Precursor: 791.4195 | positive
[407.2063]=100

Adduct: [2M+Na]+
Formula: C21H28N4O3
Fragments: 407.2063 C21H28N4NaO3+
Instrument: Bruker timsTOF Pro 2
Collision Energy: 20 eV
Ccs: 285.9
